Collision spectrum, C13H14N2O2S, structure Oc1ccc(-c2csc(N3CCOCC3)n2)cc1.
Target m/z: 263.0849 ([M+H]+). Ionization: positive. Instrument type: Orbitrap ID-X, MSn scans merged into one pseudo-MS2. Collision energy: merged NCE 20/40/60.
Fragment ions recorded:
44.9793 5
51.0229 4 C4H3+
77.0385 7 C6H5+
78.0463 4 C6H6+
89.0384 6
107.0490 19
118.0412 4
121.0105 5
122.0184 4
123.0261 8
150.0132 14
151.0210 23
161.0166 6 C8H5N2S+
217.0430 5 C11H9N2OS+
219.0587 35 C11H11N2OS+
263.0848 100 C13H15N2O2S+
